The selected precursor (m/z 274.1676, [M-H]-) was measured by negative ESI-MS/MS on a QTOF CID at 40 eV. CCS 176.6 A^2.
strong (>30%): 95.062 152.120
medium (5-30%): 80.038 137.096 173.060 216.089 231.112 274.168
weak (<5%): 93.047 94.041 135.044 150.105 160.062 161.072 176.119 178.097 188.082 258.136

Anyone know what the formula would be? C14H21N5O
Inferred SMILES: c1(C(=O)Nc2cc(CC(C)C)nn2C)cnn(C)c1C
